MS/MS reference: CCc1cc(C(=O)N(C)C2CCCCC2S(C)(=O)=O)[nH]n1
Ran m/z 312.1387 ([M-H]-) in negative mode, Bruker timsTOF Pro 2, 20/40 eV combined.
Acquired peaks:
152.0822:100[C7H10N3O-] 95.0612:38[C5H7N2-] 78.9851:15[CH3O2S-]
Ion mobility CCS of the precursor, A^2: 173.8
